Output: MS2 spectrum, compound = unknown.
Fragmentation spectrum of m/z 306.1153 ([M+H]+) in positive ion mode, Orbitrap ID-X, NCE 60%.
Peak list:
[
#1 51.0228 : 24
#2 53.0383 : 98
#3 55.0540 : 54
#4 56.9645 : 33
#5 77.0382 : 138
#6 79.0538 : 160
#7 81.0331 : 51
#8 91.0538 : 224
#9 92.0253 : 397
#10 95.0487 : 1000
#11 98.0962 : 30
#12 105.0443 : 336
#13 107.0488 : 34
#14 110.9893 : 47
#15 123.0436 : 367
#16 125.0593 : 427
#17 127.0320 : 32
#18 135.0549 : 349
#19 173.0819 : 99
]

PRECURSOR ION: C16H20NO3S+
FORMULA: C16H19NO3S
SMILES: COc1ccc(S(=O)(=O)NCCCc2ccccc2)cc1
